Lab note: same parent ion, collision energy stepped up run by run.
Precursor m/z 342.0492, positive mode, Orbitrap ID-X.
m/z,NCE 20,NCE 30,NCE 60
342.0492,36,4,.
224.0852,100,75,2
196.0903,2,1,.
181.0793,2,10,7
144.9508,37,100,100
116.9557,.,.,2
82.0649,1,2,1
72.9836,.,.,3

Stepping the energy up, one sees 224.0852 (C10H14N3OS+) lose its lead to 144.9508 (C5H2ClOS+).
Adduct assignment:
[M+H]+
Fragmentation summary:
224.0852 C10H14N3OS+; 181.0793 C9H13N2S+; 144.9508 C5H2ClOS+
Candidate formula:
C14H16ClN3OS2
Connectivity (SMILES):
c1(Cl)ccc(C(=O)N2CCC(c3nnc(CC)s3)CC2)s1
